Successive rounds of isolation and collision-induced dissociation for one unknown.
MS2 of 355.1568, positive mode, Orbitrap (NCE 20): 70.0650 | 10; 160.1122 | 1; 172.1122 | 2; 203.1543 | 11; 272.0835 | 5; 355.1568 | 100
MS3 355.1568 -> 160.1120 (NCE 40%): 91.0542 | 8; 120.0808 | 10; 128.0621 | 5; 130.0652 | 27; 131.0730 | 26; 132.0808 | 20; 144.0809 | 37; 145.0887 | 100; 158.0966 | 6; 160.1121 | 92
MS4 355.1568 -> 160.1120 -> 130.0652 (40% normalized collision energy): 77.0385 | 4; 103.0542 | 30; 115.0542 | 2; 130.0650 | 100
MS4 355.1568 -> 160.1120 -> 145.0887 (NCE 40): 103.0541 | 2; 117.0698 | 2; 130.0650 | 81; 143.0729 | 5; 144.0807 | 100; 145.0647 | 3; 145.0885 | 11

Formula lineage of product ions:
C21H24ClN2O+ -(C10H10ClNO)-> C11H14N+ -(C2H6)-> C9H8N+
C21H24ClN2O+ -(C10H10ClNO)-> C11H14N+ -(CH3)-> C10H11N+
1. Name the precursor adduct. [M+H]+
2. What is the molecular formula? C21H23ClN2O
3. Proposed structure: Cc1ccc2c(c1)C1CN(C)CCC1N2C(=O)Cc1ccc(Cl)cc1
